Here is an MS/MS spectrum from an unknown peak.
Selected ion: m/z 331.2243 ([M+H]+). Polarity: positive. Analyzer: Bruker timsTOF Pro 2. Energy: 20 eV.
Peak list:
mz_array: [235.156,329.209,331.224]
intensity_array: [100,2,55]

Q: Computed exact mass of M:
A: 330.2168
Q: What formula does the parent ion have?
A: C17H27N6O+
Q: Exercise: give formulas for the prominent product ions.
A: 235.156 C12H19N4O+
Q: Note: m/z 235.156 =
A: C12H19N4O+
Q: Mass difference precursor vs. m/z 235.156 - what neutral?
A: C5H8N2
Q: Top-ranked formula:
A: C17H26N6O
Q: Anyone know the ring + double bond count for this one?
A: 8
Q: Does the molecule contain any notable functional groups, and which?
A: methoxy, tertiary amine, pyrrolidine, pyrazole
Q: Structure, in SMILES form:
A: COCc1n[nH]c(C2CN(CCc3ccnn3C)CC2C2CC2)n1
